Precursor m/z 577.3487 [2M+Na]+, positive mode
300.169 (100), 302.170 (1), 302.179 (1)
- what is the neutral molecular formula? C15H23N3O2
- Which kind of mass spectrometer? Bruker timsTOF Pro 2
- Collision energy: 40 eV
- CCS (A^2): 239.7
